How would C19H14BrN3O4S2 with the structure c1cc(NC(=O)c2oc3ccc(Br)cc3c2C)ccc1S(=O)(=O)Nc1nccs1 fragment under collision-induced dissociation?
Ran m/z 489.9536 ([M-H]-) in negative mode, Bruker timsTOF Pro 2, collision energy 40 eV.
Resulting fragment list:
"Mass","intensity","ion"
"78.9188","29","Br-"
"208.9614","96","C9H6BrO-"
"326.9899","11",""
"327.9979","63","C16H11BrNO2-"
"328.9955","3",""
"343.9897","3",""
"343.9968","4",""
"391.9597","100","C16H11BrNO4S-"
CCS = 215.2
